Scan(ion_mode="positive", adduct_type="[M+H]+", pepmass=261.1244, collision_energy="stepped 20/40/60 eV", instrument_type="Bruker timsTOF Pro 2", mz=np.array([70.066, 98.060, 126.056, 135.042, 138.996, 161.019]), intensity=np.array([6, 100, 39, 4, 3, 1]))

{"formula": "C14H16N2O3", "smiles": "O=C1CCCN1CC(=O)N1CCOc2ccccc21", "name": "1-[2-(3,4-dihydro-2H-1,4-benzoxazin-4-yl)-2-oxoethyl]pyrrolidin-2-one"}
